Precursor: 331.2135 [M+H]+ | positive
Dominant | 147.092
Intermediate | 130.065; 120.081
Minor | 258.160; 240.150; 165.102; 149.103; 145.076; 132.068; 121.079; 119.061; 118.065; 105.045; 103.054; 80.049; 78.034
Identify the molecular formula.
C18H26N4O2
Identify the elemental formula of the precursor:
C18H27N4O2+
Peak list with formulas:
147.092 C9H11N2+; 130.065 C9H8N+; 120.081 C8H10N+
Fragment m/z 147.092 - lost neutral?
C9H16N2O2
Structure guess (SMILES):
CCNC(=O)C1(NC(=O)c2cc(N3CCCC3)ccn2)CCCC1
MS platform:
Bruker timsTOF Pro 2
Which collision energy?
60 eV
Collision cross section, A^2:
186.6
